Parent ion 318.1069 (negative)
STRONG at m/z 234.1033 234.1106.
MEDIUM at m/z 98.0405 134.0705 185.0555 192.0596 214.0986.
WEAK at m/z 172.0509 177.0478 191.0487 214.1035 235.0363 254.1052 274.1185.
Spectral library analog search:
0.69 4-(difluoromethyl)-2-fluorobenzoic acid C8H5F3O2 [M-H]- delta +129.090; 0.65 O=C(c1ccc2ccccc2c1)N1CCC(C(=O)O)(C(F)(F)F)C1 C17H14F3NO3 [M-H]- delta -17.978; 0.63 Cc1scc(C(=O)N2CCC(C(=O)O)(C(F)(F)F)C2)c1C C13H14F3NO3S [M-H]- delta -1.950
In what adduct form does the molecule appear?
[M-H]-
Neutral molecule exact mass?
319.1144
Which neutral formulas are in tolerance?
C13H16F3N3O3 (-0.6 ppm), C11H16ClF2N7 (+5.6 ppm), C12H21ClF3NO3 (-6.4 ppm); 49 CHNOPSFCl formulas within 10 ppm
Identify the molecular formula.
C13H16F3N3O3
Can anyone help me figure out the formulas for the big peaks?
274.1185 C12H15F3N3O-, 234.1033 C12H13FN3O-, 214.0986 C12H12N3O-, 172.0509 C9H6N3O-, 134.0705 C7H8N3-
Which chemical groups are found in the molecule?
carboxylic acid, amide, pyrrolidine, pyrazole, trifluoromethyl
Structural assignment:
CCCn1cc(C(=O)N2CCC(C(=O)O)(C(F)(F)F)C2)cn1
Which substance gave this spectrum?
1-(1-propyl-1H-pyrazole-4-carbonyl)-3-(trifluoromethyl)pyrrolidine-3-carboxylic acid
Instrument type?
Bruker timsTOF Pro 2
Collision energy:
20 eV
Collision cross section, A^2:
169.1
